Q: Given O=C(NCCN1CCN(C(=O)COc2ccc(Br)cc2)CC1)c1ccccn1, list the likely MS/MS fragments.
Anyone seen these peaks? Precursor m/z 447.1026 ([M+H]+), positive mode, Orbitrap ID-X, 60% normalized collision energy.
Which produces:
strong (>30%): 149.0715 [C8H9N2O+] 124.0396 [C6H6NO2+] 105.0449 [C6H5N2+]
medium (5-30%): 96.0445 [C5H6NO+] 106.0290 [C6H4NO+]
weak (<5%): 78.0340 [C5H4N+] 45.0336 [C2H5O+]
